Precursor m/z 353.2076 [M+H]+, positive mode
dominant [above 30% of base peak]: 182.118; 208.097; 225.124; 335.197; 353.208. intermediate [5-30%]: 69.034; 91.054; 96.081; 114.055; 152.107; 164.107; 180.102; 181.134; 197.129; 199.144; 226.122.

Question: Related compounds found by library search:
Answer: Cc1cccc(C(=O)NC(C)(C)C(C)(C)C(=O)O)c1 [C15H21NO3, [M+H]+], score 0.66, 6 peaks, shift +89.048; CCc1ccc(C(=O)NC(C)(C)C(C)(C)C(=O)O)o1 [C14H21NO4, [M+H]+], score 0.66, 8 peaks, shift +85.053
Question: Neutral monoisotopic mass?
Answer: 352.1998
Question: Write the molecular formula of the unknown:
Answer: C18H28N2O5
Question: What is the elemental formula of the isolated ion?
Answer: C18H29N2O5+
Question: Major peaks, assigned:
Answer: 335.197 C18H27N2O4+, 225.124 C11H17N2O3+, 208.097 C11H14NO3+, 199.144 C10H19N2O2+, 197.129 C10H17N2O2+, 182.118 C10H16NO2+, 181.134 C10H17N2O+, 69.034 C4H5O+
Question: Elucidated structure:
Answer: NC(=O)C1CCOC1C1CCN(C(=O)C(C(=O)O)C2CCCC2)CC1
Question: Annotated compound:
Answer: 3-{4-[(2R,3S)-3-carbamoyloxolan-2-yl]piperidin-1-yl}-2-cyclopentyl-3-oxopropanoic acid
Question: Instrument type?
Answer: Bruker timsTOF Pro 2
Question: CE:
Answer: 20/40/60 eV combined
Question: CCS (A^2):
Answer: 184.8
